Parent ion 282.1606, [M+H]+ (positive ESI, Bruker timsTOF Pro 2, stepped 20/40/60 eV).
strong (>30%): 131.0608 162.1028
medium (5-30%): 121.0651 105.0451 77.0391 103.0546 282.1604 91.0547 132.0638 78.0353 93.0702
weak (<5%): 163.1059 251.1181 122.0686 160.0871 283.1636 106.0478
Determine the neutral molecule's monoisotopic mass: 281.1528
Peak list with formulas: 162.1028 C9H12N3+, 131.0608 C8H7N2+, 121.0651 C8H9O+, 103.0546 C8H7+, 93.0702 C7H9+, 91.0547 C7H7+, 77.0391 C6H5+
For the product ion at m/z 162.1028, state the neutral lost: C8H8O
What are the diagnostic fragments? 91.0547 = benzyl/tropylium, 77.0391 = phenyl
Based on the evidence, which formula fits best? C17H19N3O
Functional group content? phenol; tertiary amine; benzene ring; pyridine; imidazole
Structure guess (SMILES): CC(c1cccc(O)c1)N(C)Cc1cn2ccccc2n1
